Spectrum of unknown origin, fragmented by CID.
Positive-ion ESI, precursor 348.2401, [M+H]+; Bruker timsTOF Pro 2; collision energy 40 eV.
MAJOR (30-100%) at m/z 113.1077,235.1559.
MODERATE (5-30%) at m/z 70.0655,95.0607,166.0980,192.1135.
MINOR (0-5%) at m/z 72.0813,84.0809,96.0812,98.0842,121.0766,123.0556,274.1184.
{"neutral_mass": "347.2321", "precursor_ion": "C18H30N5O2+", "fragments": "235.1559 C12H19N4O+, 192.1135 C10H14N3O+, 113.1077 C6H13N2+", "diagnostic_ions": "84.0809 = tetrahydropyridinium (piperidine type)", "formula": "C18H29N5O2", "rdbe": "7", "groups": "amide; tertiary amine; piperidine; piperazine; pyrazole", "name": "2-{4-[2-(1-methyl-1H-pyrazol-4-yl)acetyl]piperazin-1-yl}-1-(piperidin-1-yl)propan-1-one", "smiles": "c1c(CC(=O)N2CCN(C(C)C(=O)N3CCCCC3)CC2)cnn1C"}
